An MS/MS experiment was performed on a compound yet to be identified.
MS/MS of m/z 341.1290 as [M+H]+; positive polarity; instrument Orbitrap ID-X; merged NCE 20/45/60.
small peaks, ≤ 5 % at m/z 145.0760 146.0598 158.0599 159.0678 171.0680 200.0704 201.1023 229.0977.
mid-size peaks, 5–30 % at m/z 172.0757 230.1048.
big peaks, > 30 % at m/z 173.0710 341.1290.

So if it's [M+H]+, the molecule itself is 341.1290 - 1.0073 = 340.1217 Da.
Accurate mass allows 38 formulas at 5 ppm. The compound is C19H17FN2O3 (-1.8 ppm, 12 rings plus double bonds).
The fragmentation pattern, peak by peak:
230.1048 C13H14N2O2+, loss of C6H4FO
173.0710 C10H9N2O+, loss of C9H9FO2
Match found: C19H17FN2O3 / CC(Oc1ccccc1F)C(=O)NCc1cncc(-c2ccco2)c1
